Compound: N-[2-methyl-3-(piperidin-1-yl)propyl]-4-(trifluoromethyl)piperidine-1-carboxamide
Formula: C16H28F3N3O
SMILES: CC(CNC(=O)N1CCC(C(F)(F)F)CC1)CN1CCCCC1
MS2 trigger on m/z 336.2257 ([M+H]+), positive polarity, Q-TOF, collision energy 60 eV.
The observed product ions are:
97.0455 | 60
98.0971 | 17 C6H12N+
117.0517 | 55 C6H7F2+
118.0473 | 54 C5H6F2N+
137.0579 | 14 C6H8F3+
138.0536 | 29 C5H7F3N+
180.0638 | 100 C7H9F3NO+
183.1500 | 23 C10H19N2O+
